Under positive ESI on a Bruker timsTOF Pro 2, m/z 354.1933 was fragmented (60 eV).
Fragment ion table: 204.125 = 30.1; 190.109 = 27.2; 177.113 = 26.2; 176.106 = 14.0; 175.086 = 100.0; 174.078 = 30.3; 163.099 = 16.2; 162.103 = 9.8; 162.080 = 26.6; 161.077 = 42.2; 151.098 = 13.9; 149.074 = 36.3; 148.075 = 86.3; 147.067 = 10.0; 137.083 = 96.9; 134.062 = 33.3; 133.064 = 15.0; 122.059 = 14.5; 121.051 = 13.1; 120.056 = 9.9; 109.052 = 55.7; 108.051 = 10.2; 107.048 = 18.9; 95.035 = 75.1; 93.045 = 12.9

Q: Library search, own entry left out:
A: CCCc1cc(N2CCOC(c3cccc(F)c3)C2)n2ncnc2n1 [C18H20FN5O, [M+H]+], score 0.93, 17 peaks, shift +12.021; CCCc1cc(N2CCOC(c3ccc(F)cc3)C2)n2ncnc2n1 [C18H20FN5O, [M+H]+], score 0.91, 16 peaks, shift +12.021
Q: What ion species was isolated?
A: [M+H]+
Q: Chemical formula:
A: C19H23N5O2
Q: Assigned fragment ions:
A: 174.078 C8H8N5+, 148.075 C9H10NO+, 134.062 C8H8NO+
Q: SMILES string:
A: CCCc1cc(N2CCOC(c3cccc(OC)c3)C2)n2ncnc2n1
Q: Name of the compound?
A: 2-(3-methoxyphenyl)-4-{5-propyl-[1,2,4]triazolo[1,5-a]pyrimidin-7-yl}morpholine
